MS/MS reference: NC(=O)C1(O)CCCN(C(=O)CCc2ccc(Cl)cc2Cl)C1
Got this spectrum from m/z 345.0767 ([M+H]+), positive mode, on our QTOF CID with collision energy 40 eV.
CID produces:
-----
(100.0761, 100) = C5H10NO+,
(145.0975, 72) = C6H13N2O2+,
(172.9921, 50) = C8H7Cl2+,
(158.9771, 33) = C7H5Cl2+,
(137.0164, 12) = C8H6Cl+,
(110.0614, 11) = C6H8NO+,
(127.0878, 11) = C6H11N2O+,
(84.0819, 9) = C5H10N+,
(116.0714, 6) = C5H10NO2+,
(159.9847, 3) = C7H6Cl2+,
(112.0766, 3) = C6H10NO+
-----
